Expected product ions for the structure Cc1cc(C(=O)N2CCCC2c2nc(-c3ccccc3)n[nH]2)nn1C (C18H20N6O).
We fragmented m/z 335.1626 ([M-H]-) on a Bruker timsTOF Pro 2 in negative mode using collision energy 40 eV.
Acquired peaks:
158.0716=0.035; 183.0799=0.111; 184.0879=1.000; 196.0879=0.238; 335.1646=0.065
Ion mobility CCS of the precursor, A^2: 182.3
